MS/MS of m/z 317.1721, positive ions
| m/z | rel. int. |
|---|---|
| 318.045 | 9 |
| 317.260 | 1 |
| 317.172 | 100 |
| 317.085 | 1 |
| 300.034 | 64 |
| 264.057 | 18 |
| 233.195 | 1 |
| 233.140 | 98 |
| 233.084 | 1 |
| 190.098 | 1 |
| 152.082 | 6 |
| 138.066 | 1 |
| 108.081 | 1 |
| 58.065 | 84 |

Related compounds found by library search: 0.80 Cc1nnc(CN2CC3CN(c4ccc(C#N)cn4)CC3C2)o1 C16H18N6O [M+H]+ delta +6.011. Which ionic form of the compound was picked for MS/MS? [M+H]+. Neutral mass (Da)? 316.1648. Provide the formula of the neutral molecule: C15H20N6O2. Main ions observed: 233.140 C12H17N4O+; 152.082 C7H10N3O+; 58.065 C3H8N+. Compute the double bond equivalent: 9. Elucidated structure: COc1ccnc(N2CC3CN(Cc4nc(C)no4)CC3C2)n1. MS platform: Orbitrap ID-X. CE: NCE 20%.
